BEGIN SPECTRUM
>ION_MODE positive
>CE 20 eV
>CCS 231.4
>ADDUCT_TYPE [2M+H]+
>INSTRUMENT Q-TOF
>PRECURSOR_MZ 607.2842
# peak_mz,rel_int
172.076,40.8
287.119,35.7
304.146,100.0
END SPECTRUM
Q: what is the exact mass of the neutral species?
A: 303.1383
Q: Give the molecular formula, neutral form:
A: C16H18FN3O2
Q: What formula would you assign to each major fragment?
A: 304.146 C16H19FN3O2+; 287.119 C16H16FN2O2+; 172.076 C11H10NO+
Q: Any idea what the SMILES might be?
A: CCn1cc(C(=O)N2CC(F)CC2C(N)=O)c2ccccc21
